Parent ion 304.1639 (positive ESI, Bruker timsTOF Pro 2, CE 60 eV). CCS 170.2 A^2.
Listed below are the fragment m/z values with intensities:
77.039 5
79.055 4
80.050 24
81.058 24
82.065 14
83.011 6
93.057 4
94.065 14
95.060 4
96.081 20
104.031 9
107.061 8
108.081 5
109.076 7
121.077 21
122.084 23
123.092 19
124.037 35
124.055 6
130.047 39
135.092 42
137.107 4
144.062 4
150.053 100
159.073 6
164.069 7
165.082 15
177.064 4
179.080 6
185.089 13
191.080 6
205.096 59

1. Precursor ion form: [M+H]+
2. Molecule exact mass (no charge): 303.1558
3. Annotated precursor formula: C14H21F3N3O+
4. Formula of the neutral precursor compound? C14H20F3N3O
5. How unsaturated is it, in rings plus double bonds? 5
6. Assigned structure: C=CC(C)NC(=O)C(C)c1c(C)nn(CC(F)(F)F)c1C
